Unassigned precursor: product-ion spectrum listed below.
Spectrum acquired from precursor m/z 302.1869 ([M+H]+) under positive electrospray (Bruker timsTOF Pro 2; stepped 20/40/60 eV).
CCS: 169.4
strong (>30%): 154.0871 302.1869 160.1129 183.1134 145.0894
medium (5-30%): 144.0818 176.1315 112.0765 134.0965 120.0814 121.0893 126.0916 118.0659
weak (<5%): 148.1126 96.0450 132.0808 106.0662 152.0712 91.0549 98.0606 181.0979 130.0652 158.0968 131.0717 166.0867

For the [M+H]+ case the neutral comes to 302.1869 - 1.0073 = 301.1796 Da.
There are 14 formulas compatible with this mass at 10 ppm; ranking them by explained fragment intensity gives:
C17H23N3O2 +2.0 ppm, 100%
C10H23N9S -0.3 ppm, 65%
C14H24FN3O3 -1.8 ppm, 64%
C14H27N3O2S -9.2 ppm, 64%
C10H20FN9O +7.1 ppm, 62%
m/z 160.1129 unexplained by C10H23N9S; explained by C17H23N3O2 as C11H14N+.
Of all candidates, C17H23N3O2 explains the product ions best (+2.0 ppm, RDBE 8).
Working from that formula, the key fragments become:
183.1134 C9H15N2O2+, loss of C8H9N
160.1129 C11H14N+, loss of C6H10N2O2
154.0871 C8H12NO2+, loss of C9H12N2
145.0894 C10H11N+, loss of C7H13N2O2
144.0818 C10H10N+, loss of C7H14N2O2
Portions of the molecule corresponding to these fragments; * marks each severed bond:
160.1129 *Cc1ccccc1N(C)CC(*)C
145.0894 *c1ccccc1N(C)CC(*)C
144.0818 *c1ccccc1N(C)CC(*)C
The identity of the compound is CC1CN(C)c2ccccc2CN1C(=O)C1CCC(=O)NC1, formula C17H23N3O2.
